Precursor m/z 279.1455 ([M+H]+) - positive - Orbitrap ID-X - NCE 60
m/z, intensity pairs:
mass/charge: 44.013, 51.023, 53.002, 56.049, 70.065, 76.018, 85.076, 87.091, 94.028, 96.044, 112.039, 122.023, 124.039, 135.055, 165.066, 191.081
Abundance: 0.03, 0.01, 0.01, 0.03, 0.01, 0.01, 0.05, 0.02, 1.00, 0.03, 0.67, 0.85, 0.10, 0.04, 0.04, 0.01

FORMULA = C13H18N4O3
SMILES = CCNC(=O)N1CCN(C(=O)c2cncc(O)c2)CC1
